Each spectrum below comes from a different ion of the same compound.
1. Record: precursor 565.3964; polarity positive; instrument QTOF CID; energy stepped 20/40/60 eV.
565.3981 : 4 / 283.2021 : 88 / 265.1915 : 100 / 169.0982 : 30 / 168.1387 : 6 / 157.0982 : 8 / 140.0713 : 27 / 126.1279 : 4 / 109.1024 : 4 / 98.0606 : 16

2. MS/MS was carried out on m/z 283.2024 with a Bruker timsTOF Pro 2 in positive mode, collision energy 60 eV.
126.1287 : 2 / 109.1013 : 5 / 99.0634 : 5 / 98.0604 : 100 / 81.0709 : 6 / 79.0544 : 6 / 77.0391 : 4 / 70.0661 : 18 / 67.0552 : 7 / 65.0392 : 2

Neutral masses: 282.1946 from 565.3964 as [2M+H]+, 282.1951 from 283.2024 as [M+H]+.
FORMULA	C15H26N2O3
FRAGMENTS	from the [M+H]+ precursor, 98.0604 C5H8NO+, 81.0709 C6H9+, 79.0544 C6H7+, 70.0661 C4H8N+, 67.0552 C5H7+
SMILES	CC1(C)CCCC1(O)CNC(=O)CC1CCCC(=O)N1
NAME	N-[(1-hydroxy-2,2-dimethylcyclopentyl)methyl]-2-(6-oxopiperidin-2-yl)acetamide
